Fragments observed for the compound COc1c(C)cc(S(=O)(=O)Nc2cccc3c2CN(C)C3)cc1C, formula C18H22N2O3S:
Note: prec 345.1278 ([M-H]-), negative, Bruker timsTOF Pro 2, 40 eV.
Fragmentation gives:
m/z 161.071 intensity 100
m/z 265.135 intensity 59
m/z 266.144 intensity 52
m/z 121.066 intensity 27
m/z 136.053 intensity 26
m/z 251.119 intensity 17
m/z 161.077 intensity 15
m/z 120.056 intensity 13
m/z 184.019 intensity 12
m/z 146.048 intensity 8
m/z 224.109 intensity 8
m/z 249.103 intensity 4
